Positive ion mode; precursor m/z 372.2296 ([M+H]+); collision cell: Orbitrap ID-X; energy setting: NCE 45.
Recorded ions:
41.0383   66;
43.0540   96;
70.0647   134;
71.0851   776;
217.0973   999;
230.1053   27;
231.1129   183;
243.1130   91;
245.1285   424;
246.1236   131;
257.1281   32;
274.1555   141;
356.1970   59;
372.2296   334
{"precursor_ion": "C21H30N3O3+", "formula": "C21H29N3O3", "groups": "amide; methoxy; benzene ring; pyrazole", "name": "1-[2-(3,4-DIMETHOXYPHENYL)-4H,5H,6H,7H,8H-PYRAZOLO[1,5-A][1,4]DIAZEPIN-5-YL]-2-ETHYLBUTAN-1-ONE", "smiles": "CCC(CC)C(=O)N1CCCn2nc(-c3ccc(OC)c(OC)c3)cc2C1"}
